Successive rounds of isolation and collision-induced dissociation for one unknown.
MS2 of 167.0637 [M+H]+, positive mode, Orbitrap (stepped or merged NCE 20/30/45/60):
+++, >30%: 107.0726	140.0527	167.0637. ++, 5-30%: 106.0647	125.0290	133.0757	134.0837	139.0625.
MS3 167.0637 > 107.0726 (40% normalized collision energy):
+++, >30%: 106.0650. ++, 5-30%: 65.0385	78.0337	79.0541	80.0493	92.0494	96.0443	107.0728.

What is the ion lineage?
C8H11N2S+ -(CH2NS)-> C7H9N+
Q: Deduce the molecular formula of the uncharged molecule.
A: C8H10N2S
Q: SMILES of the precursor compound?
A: CCc1cc(C(=N)S)ccn1
Q: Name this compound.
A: ethionamide
